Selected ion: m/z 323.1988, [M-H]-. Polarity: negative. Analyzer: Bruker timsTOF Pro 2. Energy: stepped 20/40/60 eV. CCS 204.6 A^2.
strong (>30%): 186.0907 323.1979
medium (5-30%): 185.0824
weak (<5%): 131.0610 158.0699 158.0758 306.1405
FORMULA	C18H24N6
PRECURSOR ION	C18H23N6-
RDBE	10
SMILES	Cc1nc(-c2ccc(C)c(NCc3cn(C(C)C)nc3C)c2)n[nH]1
